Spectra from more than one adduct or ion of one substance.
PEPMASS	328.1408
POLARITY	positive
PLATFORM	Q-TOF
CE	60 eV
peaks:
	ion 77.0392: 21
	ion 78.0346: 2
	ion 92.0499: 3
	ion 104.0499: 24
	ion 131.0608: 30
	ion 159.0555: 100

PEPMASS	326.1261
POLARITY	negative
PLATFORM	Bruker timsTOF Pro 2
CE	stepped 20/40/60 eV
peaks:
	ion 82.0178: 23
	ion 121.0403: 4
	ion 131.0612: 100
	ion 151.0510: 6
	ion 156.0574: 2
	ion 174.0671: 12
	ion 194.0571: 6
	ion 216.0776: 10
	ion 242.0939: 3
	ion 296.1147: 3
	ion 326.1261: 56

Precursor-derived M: 327.1335 from 328.1408 as [M+H]+; 327.1334 from 326.1261 as [M-H]-.
FORMULA: C16H17N5O3
FRAGMENTS: from the [M-H]- precursor, 216.0776 C11H10N3O2-; 194.0571 C8H8N3O3-; 174.0671 C9H8N3O-; 151.0510 C7H7N2O2-; 131.0612 C8H7N2-
SMILES: Cc1ccn2ncc(C(=O)NC3COCC3Oc3cn[nH]c3)c2c1
